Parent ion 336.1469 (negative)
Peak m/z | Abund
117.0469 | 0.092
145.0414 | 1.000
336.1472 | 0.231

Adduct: [M-H]-
Formula: C18H19N5O2
Precursor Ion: C18H18N5O2-
Fragments: 145.0414 C8H5N2O-; 117.0469 C7H5N2-
Smiles: Cn1nc(C2CCCC2)cc1NC(=O)c1n[nH]c2ccccc2c1=O
Instrument: Bruker timsTOF Pro 2
Collision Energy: 40 eV
Ccs: 188.7
